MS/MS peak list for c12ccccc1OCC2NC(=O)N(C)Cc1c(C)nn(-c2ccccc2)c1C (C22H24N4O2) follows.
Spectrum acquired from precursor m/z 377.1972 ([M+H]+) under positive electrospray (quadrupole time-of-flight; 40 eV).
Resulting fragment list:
strong (>30%): 185.108 [C12H13N2+]
medium (5-30%): 91.054 [C7H7+] 119.050 [C8H7O+] 173.108 [C11H13N2+] 216.150 [C13H18N3+]
weak (<5%): 144.081 168.081 [C12H10N+]
Collision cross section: 196.1
